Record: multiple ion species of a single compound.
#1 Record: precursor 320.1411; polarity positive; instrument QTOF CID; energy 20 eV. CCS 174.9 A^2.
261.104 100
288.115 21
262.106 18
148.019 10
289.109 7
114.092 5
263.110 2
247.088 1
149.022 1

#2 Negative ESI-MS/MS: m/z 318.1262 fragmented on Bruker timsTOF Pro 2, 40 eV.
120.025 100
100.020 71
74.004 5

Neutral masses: 319.1338 from 320.1411 as [M+H]+, 319.1335 from 318.1262 as [M-H]-.
FORMULA: C16H18FN3O3
FRAGMENTS: from the [M-H]- precursor, 120.025 C7H3FN-, 100.020 C7H2N-
SMILES: CNC(=O)C1(COC)CCCN1C(=O)c1ccc(F)c(C#N)c1
